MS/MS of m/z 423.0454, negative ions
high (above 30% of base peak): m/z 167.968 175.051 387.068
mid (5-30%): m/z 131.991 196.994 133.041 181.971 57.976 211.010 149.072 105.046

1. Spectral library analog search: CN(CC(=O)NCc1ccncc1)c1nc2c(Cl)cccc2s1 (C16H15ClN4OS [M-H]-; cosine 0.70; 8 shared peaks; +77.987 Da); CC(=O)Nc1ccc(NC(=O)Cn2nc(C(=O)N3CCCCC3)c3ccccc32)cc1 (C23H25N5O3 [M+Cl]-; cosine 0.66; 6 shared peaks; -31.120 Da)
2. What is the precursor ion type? [M+Cl]-
3. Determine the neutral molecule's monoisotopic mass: 388.0761
4. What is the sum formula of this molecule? C18H17ClN4O2S
5. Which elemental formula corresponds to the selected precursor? C18H17Cl2N4O2S-
6. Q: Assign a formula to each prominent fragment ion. 387.068 C18H16ClN4O2S-; 211.010 C9H8ClN2S-; 196.994 C8H6ClN2S-; 181.971 C7H3ClN2S-; 175.051 C9H7N2O2-; 167.968 C7H3ClNS-; 133.041 C7H5N2O-; 131.991 C7H2NS-
7. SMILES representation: CC(=O)Nc1ccc(NC(=O)CN(C)c2nc3c(Cl)cccc3s2)cc1
8. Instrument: Orbitrap ID-X, MSn scans merged into one pseudo-MS2
9. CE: NCE 15/20/40/60 merged
